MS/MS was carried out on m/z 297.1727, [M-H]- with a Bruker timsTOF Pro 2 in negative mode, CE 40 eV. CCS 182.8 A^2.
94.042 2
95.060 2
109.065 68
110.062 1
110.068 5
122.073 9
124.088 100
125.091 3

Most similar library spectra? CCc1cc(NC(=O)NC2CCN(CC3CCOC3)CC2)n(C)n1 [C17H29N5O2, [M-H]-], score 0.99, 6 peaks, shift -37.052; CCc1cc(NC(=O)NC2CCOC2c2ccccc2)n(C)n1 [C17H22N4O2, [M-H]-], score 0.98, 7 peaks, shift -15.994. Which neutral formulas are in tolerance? C17H22N4O (+2.1 ppm), C11H24F2N4O3 (-5.6 ppm), C12H22F4N4 (+6.4 ppm), C14H26N4OS (-9.2 ppm); 17 CHNOPSFCl formulas within 10 ppm. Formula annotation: C17H22N4O. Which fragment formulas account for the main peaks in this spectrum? 124.088 C6H10N3-, 122.073 C6H8N3-. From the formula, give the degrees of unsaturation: 9. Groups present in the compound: urea, benzene ring, pyrazole. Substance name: 3-(3-ethyl-1-methyl-1H-pyrazol-5-yl)-1-(2-methyl-2,3-dihydro-1H-inden-2-yl)urea. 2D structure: CC1(NC(=O)Nc2cc(CC)nn2C)Cc2ccccc2C1.
